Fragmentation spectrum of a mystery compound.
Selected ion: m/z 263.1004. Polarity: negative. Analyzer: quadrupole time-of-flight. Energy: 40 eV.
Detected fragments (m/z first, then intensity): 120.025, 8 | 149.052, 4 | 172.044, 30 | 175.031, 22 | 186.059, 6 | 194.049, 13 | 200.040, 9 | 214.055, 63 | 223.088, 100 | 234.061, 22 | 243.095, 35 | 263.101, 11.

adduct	[M-H]-
fragments	243.095 C14H12FN2O-; 234.061 C12H8F2N2O-; 223.088 C14H11N2O-; 214.055 C12H7FN2O-; 172.044 C10H5FN2-
formula	C14H14F2N2O
smiles	[nH]1c(-c2ccc(C(F)F)cc2)nc(CCC)cc1=O
